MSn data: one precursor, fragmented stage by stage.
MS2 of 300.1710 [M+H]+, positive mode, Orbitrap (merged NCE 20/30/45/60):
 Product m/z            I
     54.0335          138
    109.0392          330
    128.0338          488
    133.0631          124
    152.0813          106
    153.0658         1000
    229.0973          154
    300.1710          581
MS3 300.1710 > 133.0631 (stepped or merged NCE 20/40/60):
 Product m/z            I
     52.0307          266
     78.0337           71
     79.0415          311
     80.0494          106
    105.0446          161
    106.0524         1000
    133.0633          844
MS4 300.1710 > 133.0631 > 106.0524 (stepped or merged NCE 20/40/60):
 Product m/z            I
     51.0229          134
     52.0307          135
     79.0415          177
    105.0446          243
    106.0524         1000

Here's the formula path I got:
C17H22N3O2+ -(C10H15O2)-> C7H7N3+ -(CHN)-> C6H6N2+
{"formula": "C17H21N3O2", "smiles": "CCC1CN(c2ccccc2)CCN1C(=O)c1coc(C)n1"}
